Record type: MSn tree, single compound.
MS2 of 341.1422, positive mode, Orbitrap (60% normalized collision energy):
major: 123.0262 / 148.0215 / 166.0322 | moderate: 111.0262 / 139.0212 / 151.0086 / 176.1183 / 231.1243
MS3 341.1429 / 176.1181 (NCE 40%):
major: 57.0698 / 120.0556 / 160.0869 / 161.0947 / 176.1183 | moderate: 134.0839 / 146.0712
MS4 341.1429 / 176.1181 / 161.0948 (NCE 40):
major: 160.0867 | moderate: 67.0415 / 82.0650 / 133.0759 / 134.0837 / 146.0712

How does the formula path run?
C18H21N4OS+, minus C8H7NOS gives C10H14N3+, minus CH3 gives C9H11N3+
By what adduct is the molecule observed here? [M+H]+
Empirical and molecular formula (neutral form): C18H20N4OS
Give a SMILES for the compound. CC(C)(C)c1cn2nc(C(=O)N3CCc4sccc4C3)ccc2n1
